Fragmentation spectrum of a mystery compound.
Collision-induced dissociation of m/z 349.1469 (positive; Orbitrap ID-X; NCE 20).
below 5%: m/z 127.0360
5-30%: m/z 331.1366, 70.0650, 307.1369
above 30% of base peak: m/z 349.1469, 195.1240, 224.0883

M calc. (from [M+H]+): 349.1469 - 1.0073 = 348.1396 Da
Taking C17H18F2N4O2 from the 39 candidates at 5 ppm (-0.5 ppm error, RDBE 10).
Explained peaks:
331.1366 C17H17F2N4O+, loss of water (H2O)
307.1369 C15H17F2N4O+, loss of ketene (C2H2O)
224.0883 C12H12F2NO+, loss of C5H7N3O
195.1240 C9H15N4O+, loss of C8H4F2O
70.0650 C4H8N+, loss of C13H11F2N3O2; pyrrolinium (proline/pyrrolidine immonium)
Observed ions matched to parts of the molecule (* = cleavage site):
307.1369 *Nc1cnn(C2CCN(C(=O)Cc3ccc(F)cc3F)C2)c1
224.0883 *C1CCN(C(=O)Cc2ccc(F)cc2F)C1
195.1240 *N1CCC(n2cc(NC(C)=O)cn2)C1
70.0650 *C1CCN(*)C1
Everything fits CC(=O)Nc1cnn(C2CCN(C(=O)Cc3ccc(F)cc3F)C2)c1, a C17H18F2N4O2 molecule.
